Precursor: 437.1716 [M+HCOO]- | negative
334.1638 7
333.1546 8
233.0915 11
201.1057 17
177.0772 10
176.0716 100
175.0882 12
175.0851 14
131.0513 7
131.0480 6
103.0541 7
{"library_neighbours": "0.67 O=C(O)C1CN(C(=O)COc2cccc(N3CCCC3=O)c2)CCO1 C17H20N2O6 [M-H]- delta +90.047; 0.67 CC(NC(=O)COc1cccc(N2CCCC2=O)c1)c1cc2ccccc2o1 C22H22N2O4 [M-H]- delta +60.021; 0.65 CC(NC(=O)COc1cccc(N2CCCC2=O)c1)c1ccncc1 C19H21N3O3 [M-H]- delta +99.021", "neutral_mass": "392.1736", "candidate_formulas": "C23H24N2O4 (-0.5 ppm), C13H30F2N4O3S2 (+1.7 ppm), C18H30F2N2OS2 (-8.6 ppm); 108 CHNOPSFCl formulas within 10 ppm", "formula": "C23H24N2O4", "fragments": "233.0915 C12H13N2O3-; 176.0716 C10H10NO2-; 175.0882 C10H11N2O-; 131.0513 C9H7O-; 103.0541 C8H7-", "smiles": "Cc1c(C(C)NC(=O)COc2cccc(N3CCCC3=O)c2)oc2ccccc12", "instrument": "Bruker timsTOF Pro 2", "collision_energy": "40 eV", "ccs": "199.6"}
